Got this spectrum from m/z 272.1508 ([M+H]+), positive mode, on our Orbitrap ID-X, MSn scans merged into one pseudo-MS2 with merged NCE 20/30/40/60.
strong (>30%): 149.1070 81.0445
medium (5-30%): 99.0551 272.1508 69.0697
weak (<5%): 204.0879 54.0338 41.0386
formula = C14H17N5O
groups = amide, pyrazole, pyrimidine
smiles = n1cncc(C(=O)NCc2ccn(C3CCCC3)n2)c1
